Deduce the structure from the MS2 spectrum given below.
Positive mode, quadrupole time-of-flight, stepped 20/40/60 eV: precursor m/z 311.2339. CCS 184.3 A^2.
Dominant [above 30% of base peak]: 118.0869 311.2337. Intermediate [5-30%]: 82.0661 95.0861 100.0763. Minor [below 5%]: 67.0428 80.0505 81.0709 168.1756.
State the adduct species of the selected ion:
[M+H]+
Proposed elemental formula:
C17H30N2O3
Inferred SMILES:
O=C(NC1CCC2(CCCCC2)CC1)N1CC(O)CC1CO
